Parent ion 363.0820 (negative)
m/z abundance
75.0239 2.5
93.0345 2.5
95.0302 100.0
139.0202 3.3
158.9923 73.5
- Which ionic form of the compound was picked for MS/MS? [M-H]-
- Which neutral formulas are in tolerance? C17H17FN2O4S (-0.1 ppm), C10H12ClF3N10 (+1.6 ppm), C15H22FO5PS (-4.6 ppm), C12H20N4O5S2 (+4.8 ppm); 71 CHNOPSFCl formulas within 5 ppm
- So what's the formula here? C17H17FN2O4S
- Note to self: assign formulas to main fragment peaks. 158.9923 C6H4FO2S-; 95.0302 C6H4F-
- Top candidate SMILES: c1ccc(F)c(S(=O)(=O)Nc2ccc(OC)c(N3CCCC3=O)c2)c1
- Instrument: Orbitrap ID-X
- Collision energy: NCE 60%
